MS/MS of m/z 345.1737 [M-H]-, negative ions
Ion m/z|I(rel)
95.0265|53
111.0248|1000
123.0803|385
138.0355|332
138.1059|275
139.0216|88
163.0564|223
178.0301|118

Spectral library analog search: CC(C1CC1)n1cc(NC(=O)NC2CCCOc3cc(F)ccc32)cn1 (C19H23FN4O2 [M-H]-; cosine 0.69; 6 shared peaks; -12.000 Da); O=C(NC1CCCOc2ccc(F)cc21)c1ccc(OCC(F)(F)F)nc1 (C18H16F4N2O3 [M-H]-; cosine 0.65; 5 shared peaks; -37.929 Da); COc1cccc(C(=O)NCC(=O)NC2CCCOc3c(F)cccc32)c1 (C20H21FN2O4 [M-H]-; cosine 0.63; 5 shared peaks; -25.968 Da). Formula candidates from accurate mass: C18H23FN4O2 (+1.4 ppm), C15H27ClF4N2 (+3.1 ppm), C10H27FN6O4S (+3.2 ppm), C13H24ClFN8 (+3.8 ppm); 45 CHNOPSFCl formulas within 10 ppm. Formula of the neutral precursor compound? C18H23FN4O2. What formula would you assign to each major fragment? 163.0564 C10H8FO-; 111.0248 C6H4FO-. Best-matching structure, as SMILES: CC(C)c1nn(C)cc1NC(=O)NC1CCCOc2cc(F)ccc21. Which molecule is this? 1-(8-fluoro-2,3,4,5-tetrahydro-1-benzoxepin-5-yl)-3-[1-methyl-3-(propan-2-yl)-1H-pyrazol-4-yl]urea. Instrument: Bruker timsTOF Pro 2. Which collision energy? 40 eV. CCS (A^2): 191.1.
